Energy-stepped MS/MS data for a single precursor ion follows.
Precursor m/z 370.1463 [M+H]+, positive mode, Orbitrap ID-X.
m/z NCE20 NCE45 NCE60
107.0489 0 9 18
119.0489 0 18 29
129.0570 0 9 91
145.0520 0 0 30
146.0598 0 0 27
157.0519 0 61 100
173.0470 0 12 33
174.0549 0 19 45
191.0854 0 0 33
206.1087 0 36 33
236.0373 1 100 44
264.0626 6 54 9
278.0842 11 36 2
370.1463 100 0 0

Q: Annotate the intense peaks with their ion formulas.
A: 278.0842 C14H16NO3S+; 236.0373 C11H10NO3S+; 206.1087 C16H14+; 191.0854 C15H11+; 107.0489 C7H7O+
Q: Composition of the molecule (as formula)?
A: C21H23NO3S
Q: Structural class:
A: Phenylpropanoids and polyketides / Stilbenes
Q: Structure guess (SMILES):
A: CCCN1CC(c2ccc(S(C)(=O)=O)cc2)=C(c2ccc(C)cc2)C1=O
Q: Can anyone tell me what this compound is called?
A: Imrecoxib
